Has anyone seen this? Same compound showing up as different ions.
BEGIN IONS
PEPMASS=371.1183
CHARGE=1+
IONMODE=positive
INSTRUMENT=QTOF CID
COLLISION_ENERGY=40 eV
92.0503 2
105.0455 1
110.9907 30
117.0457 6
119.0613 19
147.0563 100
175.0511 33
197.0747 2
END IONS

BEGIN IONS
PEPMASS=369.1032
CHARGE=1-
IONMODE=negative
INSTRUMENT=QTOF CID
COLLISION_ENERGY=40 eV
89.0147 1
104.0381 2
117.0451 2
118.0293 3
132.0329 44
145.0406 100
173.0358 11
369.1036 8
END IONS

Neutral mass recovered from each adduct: 370.1110 from 371.1183 as [M+H]+; 370.1105 from 369.1032 as [M-H]-.
{"formula": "C18H18N4O3S", "fragments": "from the [M+H]+ precursor, 175.0511 C9H7N2O2+, 147.0563 C8H7N2O+, 119.0613 C7H7N2+, 117.0457 C7H5N2+, 110.9907 C5H3OS+", "smiles": "Cc1ccn(CC(=O)N2CCN(C(=O)c3cccs3)CC2)c(=O)c1C#N", "name": "4-methyl-2-oxo-1-{2-oxo-2-[4-(thiophene-2-carbonyl)piperazin-1-yl]ethyl}-1,2-dihydropyridine-3-carbonitrile"}
